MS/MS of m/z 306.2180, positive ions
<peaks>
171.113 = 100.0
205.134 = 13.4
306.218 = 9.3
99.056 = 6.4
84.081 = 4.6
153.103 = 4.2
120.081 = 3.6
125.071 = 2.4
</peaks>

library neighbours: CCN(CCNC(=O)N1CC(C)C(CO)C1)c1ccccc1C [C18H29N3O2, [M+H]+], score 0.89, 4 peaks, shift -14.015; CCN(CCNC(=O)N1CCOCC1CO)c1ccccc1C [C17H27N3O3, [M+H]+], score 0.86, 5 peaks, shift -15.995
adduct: [M+H]+
neutral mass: 305.2103
formula: C17H27N3O2
precursor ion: C17H28N3O2+
diagnostic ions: 84.081 = tetrahydropyridinium (piperidine type)
groups: alcohol, aniline nitrogen, urea, benzene ring, piperidine
name: N-{2-[ethyl(2-methylphenyl)amino]ethyl}-4-hydroxypiperidine-1-carboxamide
smiles: CCN(CCNC(=O)N1CCC(O)CC1)c1ccccc1C
instrument: Bruker timsTOF Pro 2
collision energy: stepped 20/40/60 eV
ccs: 176.0
